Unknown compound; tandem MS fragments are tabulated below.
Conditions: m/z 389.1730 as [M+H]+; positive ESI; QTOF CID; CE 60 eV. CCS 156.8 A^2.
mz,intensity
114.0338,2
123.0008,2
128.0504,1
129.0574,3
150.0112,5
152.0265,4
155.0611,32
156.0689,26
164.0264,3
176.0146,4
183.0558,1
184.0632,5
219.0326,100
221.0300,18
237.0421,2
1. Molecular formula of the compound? C20H25ClN4O2
2. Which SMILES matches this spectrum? Cc1cc(C(=O)N2CCC3(CC2)COC(CN)C3)nn1-c1ccccc1Cl
